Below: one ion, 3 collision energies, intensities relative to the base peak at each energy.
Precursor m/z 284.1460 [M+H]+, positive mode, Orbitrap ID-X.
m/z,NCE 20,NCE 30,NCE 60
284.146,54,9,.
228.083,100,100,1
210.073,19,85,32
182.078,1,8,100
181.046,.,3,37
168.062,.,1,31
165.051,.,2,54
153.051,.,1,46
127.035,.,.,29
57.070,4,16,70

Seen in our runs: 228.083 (C11H12F2NO2+) tops the low-energy scan, 182.078 (C10H10F2N+) tops the high-energy scan.
FRAGMENTS: 228.083 C11H12F2NO2+, 210.073 C11H10F2NO+, 182.078 C10H10F2N+, 181.046 C10H7F2O+, 168.062 C9H8F2N+, 165.051 C10H7F2+, 153.051 C9H7F2+, 127.035 C7H5F2+
FORMULA: C15H19F2NO2
SMILES: CC(C)(C)N1CC(C(=O)O)C(c2ccc(F)cc2F)C1
